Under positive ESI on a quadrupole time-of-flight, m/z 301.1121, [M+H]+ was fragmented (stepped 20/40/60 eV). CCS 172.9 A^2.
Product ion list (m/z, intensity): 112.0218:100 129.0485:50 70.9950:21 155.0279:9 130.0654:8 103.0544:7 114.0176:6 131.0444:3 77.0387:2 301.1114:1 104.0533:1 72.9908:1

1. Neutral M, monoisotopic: 300.1045
2. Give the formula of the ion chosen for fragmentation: C15H17N4OS+
3. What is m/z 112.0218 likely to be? C5H6NS+
4. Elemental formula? C15H16N4OS
5. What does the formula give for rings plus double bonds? 10
6. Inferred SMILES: c1(C(C)NC(=O)NCc2csc(C)n2)ccc(C#N)cc1
